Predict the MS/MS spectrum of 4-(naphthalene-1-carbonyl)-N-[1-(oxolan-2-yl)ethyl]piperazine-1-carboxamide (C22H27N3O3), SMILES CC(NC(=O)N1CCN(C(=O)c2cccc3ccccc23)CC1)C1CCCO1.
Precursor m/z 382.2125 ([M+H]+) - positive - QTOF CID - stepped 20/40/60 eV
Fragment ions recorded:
major, > 30 %	241.135 [C15H17N2O+], 155.050 [C11H7O+], 127.055 [C10H7+]
moderate, 5–30 %	382.213 [C22H28N3O3+]
CCS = 196.8
